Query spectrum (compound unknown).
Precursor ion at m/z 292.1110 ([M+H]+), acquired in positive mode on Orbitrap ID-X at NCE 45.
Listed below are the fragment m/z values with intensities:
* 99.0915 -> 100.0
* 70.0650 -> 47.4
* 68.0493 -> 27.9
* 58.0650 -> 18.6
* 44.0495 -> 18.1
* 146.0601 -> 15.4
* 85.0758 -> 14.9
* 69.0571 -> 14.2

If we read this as [M+H]+, the neutral should be 292.1110 - 1.0073 = 291.1037 Da.
Taking C14H17N3O2S from the 19 candidates at 5 ppm (-1.5 ppm error, RDBE 8).
Consistent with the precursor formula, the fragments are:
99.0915 C5H11N2+, loss of C9H7NO2S
70.0650 C4H8N+, loss of C10H10N2O2S
68.0493 C4H6N+, loss of C10H12N2O2S
58.0650 C3H8N+, loss of C11H10N2O2S
44.0495 C2H6N+, loss of C12H12N2O2S
Candidate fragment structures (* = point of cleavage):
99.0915 *N1CCCNCC1
Identification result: Fasudil (C14H17N3O2S) with SMILES O=S(=O)(c1cccc2cnccc12)N1CCCNCC1.
State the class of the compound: Organoheterocyclic compounds / Isoquinolines and derivatives
